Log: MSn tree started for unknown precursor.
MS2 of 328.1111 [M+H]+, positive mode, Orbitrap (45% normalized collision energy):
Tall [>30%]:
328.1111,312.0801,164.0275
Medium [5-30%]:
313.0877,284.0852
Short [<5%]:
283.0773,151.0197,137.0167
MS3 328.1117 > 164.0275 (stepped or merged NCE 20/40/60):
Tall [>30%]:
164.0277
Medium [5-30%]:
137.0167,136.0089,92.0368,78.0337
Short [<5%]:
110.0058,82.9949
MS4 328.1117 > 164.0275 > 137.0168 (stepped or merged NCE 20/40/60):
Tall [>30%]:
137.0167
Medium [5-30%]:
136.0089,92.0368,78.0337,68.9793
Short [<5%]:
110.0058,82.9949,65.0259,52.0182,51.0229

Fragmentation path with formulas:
C17H18N3O2S+ -(C10H12O2)-> C7H6N3S+ -(CHN)-> C6H5N2S+
Which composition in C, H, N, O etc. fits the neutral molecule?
C17H17N3O2S
Compound:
6,7-dimethoxy-2-{[1,3]thiazolo[4,5-c]pyridin-2-yl}-1,2,3,4-tetrahydroisoquinoline
Structural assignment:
N1(c2nc3cnccc3s2)CCc2cc(OC)c(OC)cc2C1
